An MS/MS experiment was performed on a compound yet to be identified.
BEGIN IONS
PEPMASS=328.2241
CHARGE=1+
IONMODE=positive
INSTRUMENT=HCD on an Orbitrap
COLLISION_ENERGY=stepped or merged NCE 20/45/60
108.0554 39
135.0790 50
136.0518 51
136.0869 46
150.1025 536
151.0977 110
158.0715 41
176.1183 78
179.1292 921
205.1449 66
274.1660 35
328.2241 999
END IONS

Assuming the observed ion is [M+H]+, M is 328.2241 - 1.0073 = 327.2168 Da.
Neutral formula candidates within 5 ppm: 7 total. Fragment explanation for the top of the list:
C13H30FN3O5 -0.4 ppm, 0%
C17H25N7 -1.0 ppm, 96%
C19H28F3N -1.7 ppm, 0%
C16H29N3O4 +3.1 ppm, 37%
C14H26FN7O -4.5 ppm, 94%
The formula C17H25N7 best accounts for the observed fragments, at -1.0 ppm and RDBE 9.
Interpretation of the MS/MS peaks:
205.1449 C11H17N4+, loss of C6H9N3
179.1292 C9H15N4+, loss of C8H11N3
176.1183 C10H14N3+, loss of C7H12N4
151.0977 C7H11N4+, loss of C10H15N3
150.1025 C8H12N3+, loss of C9H14N4
Pieces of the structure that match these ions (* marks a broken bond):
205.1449 *CCN(CC*)c1nc(C)cc(NCC)n1
176.1183 *CCN(CC*)c1ncc(CC)cn1
151.0977 *N(*)c1nc(C)cc(NCC)n1
Matched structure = N-Ethyl-2-[4-(5-ethylpyrimidin-2-yl)piperazin-1-yl]-6-methylpyrimidin-4-amine, C17H25N7, CCNc1cc(C)nc(N2CCN(c3ncc(CC)cn3)CC2)n1
